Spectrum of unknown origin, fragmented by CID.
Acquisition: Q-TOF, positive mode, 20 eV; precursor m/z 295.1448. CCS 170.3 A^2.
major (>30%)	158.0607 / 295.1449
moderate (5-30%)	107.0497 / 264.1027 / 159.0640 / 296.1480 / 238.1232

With [M+H]+ as the ion type, we get M = 295.1448 - 1.0073 = 294.1375.
formula_candidates=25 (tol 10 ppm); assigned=C18H18N2O2; error=+2.4 ppm; rdbe=11
Breaking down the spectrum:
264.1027 C17H14NO2+, loss of methylamine (CH5N)
158.0607 C10H8NO+, loss of C8H11NO
107.0497 C7H7O+, loss of C11H12N2O
Identified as CN(Cc1cccc(O)c1)C(=O)c1cccc2c1ccn2C (molecular formula C18H18N2O2).
